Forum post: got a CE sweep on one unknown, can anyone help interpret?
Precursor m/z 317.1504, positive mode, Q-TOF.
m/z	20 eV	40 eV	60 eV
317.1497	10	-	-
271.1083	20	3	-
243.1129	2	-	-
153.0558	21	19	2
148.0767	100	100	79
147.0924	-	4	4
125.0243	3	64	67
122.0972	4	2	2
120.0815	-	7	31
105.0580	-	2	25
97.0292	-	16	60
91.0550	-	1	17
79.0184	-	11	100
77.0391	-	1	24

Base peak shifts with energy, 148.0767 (C9H10NO+) first, then 79.0184 (C5H3O+) at the top of the ramp.
Question: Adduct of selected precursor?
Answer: [M+H]+
Question: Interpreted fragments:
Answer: 271.1083 C15H15N2O3+, 153.0558 C8H9O3+, 148.0767 C9H10NO+, 125.0243 C6H5O3+, 120.0815 C8H10N+, 105.0580 C7H7N+, 97.0292 C5H5O2+, 91.0550 C7H7+
Question: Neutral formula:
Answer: C17H20N2O4
Question: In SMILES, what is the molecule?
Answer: CCOC(=O)c1ccc(CNC(=O)c2ccc(N(C)C)cc2)o1
Question: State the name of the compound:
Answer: ethyl 5-({[4-(dimethylamino)phenyl]formamido}methyl)furan-2-carboxylate
